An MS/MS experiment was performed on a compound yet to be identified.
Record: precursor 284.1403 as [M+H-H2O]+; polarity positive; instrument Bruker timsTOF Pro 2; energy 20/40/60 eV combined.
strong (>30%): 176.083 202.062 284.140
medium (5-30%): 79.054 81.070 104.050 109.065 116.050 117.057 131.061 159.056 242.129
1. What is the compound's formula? C16H19N3O3
2. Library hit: 2-(1-hydroxycyclopentyl)-N-[3-(2-oxo-2,3-dihydro-1H-imidazol-1-yl)phenyl]acetamide
3. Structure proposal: n1(-c2cccc(NC(=O)CC3(O)CCCC3)c2)cc[nH]c1=O
